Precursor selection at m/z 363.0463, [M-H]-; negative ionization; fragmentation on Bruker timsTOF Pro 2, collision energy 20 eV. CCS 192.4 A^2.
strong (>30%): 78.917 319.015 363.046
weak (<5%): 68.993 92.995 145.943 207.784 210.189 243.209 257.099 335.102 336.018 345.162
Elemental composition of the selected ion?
C15H16BrN4O2-
m/z 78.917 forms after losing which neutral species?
C15H16N4O2
Anyone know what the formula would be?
C15H17BrN4O2
Double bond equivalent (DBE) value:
9
Identify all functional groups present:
amide, pyridine, pyrazole, aryl bromide
Any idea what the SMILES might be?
CC1Cc2c(C(=O)NCc3ccncc3Br)n[nH]c2C(C)O1
